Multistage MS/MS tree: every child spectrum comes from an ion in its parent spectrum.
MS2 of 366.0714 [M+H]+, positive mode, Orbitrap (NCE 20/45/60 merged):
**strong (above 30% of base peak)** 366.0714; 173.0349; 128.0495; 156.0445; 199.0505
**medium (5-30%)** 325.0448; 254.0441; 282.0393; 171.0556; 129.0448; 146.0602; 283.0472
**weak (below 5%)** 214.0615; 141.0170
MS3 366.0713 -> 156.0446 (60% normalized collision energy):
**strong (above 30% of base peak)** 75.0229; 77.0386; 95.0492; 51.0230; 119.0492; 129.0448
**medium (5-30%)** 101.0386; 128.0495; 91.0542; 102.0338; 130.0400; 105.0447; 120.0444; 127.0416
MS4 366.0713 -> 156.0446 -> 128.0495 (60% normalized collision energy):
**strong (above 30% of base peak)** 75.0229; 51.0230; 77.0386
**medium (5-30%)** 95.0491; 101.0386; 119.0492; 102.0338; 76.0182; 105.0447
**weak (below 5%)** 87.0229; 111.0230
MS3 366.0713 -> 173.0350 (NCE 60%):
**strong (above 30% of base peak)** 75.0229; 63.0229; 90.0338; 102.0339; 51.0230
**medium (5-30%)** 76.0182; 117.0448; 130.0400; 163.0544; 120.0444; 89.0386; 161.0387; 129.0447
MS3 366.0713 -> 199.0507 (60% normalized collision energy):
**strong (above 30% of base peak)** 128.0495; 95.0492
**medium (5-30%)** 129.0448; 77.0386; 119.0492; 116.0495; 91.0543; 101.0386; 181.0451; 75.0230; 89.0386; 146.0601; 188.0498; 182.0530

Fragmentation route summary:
C19H13FN3O2S+ -(C10H8FNS)-> C9H5N2O2+
C19H13FN3O2S+ -(C8H6FNS)-> C11H7N2O2+
- Deduce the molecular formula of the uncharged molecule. C19H12FN3O2S
- Which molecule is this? Afizagabar
- Can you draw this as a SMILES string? c12cccc(F)c1cc(C1=NN=C(C)Cc3cc4[nH]c(=O)oc4cc31)s2
